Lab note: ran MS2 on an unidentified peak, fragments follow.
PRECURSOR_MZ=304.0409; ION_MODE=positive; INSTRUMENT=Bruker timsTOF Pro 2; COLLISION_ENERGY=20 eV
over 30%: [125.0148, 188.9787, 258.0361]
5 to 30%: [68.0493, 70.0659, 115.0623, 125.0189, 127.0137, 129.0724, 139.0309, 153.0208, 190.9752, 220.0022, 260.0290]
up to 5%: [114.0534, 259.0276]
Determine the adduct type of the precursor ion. [M+H]+
Molecular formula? C12H14ClNO4S
Candidate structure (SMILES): C=CCN(CC(=O)O)S(=O)(=O)c1cc(Cl)ccc1C
